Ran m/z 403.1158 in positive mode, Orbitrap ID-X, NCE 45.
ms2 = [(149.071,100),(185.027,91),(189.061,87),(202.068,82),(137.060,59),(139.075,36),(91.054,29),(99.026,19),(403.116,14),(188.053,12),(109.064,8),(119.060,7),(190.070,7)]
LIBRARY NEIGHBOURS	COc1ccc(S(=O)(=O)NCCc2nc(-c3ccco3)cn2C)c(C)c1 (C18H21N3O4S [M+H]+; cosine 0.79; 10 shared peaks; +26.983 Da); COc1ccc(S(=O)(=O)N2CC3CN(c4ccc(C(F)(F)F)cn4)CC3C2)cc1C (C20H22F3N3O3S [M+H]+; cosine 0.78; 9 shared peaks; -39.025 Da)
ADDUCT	[M+H]+
NEUTRAL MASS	402.1072
CANDIDATE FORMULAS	C13H11F5N10 (-0.8 ppm), C19H18F4O5 (-1.3 ppm), C20H22N2O3S2 (+3.3 ppm); 102 CHNOPSFCl formulas within 5 ppm
FORMULA	C20H22N2O3S2
FRAGMENTS	202.068 C12H12NS+, 189.061 C11H11NS+, 188.053 C11H10NS+, 185.027 C8H9O3S+, 91.054 C7H7+
GROUPS	methoxy, sulfonamide, benzene ring, thiazole
SMILES	COc1ccc(S(=O)(=O)NCCc2sc(-c3ccccc3)nc2C)cc1C
